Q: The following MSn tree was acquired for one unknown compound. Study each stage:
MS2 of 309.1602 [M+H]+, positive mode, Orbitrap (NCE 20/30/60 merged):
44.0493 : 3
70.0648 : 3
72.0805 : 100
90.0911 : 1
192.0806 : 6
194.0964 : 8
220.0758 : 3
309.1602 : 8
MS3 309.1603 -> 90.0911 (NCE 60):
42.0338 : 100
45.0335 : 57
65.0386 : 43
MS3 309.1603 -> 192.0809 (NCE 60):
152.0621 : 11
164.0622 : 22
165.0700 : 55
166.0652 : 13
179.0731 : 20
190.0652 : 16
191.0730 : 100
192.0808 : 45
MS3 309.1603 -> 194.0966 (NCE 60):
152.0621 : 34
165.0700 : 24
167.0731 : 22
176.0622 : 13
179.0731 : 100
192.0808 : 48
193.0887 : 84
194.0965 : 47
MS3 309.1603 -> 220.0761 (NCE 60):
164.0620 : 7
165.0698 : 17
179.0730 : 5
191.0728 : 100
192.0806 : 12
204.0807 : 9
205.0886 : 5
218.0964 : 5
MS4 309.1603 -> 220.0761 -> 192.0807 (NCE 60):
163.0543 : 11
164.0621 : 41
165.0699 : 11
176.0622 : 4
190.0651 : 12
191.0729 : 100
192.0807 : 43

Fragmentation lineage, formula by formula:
C19H21N2O2+ -(C15H9NO)-> C4H12NO+
C19H21N2O2+ -(C5H11NO2)-> C14H10N+
C19H21N2O2+ -(C5H9NO2)-> C14H12N+
C19H21N2O2+ -(C4H11NO)-> C15H10NO+ -(CO)-> C14H10N+
1. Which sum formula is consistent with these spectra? C19H20N2O2
2. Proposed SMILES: CN(C)CCOC(=O)C1c2ccccc2C=Cc2ncccc21
